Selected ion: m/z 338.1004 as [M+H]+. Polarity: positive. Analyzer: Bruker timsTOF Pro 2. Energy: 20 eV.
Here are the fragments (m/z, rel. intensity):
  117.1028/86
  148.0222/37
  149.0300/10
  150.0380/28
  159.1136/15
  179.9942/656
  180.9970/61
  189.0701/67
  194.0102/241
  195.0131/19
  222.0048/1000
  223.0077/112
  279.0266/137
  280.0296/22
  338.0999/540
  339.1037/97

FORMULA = C15H19N3O2S2
GROUPS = amide, thioether, benzene ring, thiazole
SMILES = CC(C)NC(=O)CNC(=O)CSCc1nc2ccccc2s1
